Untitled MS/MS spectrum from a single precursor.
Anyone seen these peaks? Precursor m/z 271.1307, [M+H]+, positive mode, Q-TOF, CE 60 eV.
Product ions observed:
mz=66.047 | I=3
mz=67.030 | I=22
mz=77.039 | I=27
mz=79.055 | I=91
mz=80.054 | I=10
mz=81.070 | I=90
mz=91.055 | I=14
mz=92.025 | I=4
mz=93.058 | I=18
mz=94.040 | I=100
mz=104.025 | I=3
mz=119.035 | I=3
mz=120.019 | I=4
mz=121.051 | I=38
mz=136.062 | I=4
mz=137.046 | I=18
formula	C13H14N6O
groups	aniline nitrogen; nitrile; pyrimidine
smiles	N#CC1(c2nc(-c3nccc(N)n3)no2)CCCCC1
